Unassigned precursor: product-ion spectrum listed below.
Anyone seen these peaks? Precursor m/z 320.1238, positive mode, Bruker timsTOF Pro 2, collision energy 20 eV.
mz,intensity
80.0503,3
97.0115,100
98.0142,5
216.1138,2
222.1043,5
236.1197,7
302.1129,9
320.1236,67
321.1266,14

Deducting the [M+H]+ adduct from the precursor gives 320.1238 - 1.0073 = 319.1165 Da.
Entry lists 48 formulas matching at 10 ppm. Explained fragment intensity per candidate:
C16H18FN3OS +3.3 ppm, 90%
C18H16F3NO -5.9 ppm, 90%
C13H22NO6P -6.1 ppm, 90%
C13H16F3N3O3 +6.7 ppm, 90%
C16H18FN3OS and C18H16F3NO explain the fragments about equally well. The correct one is C16H18FN3OS (+3.3 ppm, RDBE 9).
Reading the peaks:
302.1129 C16H17FN3S+, loss of water (H2O)
236.1197 C12H15FN3O+, loss of C4H4S
222.1043 C11H13FN3O+, loss of C5H6S
Fragment-to-structure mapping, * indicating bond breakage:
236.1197 *CN1CC(F)CC1CNC(=O)c1ccccn1
222.1043 *N1CC(F)CC1CNC(=O)c1ccccn1
Formula C16H18FN3OS - structure O=C(NCC1CC(F)CN1Cc1cccs1)c1ccccn1.
